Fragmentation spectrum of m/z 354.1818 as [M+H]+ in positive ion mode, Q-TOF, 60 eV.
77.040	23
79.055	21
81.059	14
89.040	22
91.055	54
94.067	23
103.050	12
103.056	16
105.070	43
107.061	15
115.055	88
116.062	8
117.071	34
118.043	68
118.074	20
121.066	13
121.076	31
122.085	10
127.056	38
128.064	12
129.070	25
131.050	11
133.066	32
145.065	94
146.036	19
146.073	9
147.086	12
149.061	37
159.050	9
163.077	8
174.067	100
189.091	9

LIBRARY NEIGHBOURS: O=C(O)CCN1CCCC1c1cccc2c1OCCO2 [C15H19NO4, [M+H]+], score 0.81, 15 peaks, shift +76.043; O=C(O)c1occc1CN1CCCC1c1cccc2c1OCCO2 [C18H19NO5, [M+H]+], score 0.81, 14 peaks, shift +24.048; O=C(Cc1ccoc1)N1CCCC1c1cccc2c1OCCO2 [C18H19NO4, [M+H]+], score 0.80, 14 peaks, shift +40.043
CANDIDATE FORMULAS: C20H23N3O3 (+1.6 ppm), C16H27F3NO2P (+3.9 ppm), C15H24ClN7O (+4.1 ppm); 48 CHNOPSFCl formulas within 10 ppm
FORMULA: C20H23N3O3
DIAGNOSTIC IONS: 91.055 = benzyl/tropylium
SMILES: Cn1cc(C2CC2C(=O)NC(c2ccc3c(c2)OCCO3)C2CC2)cn1
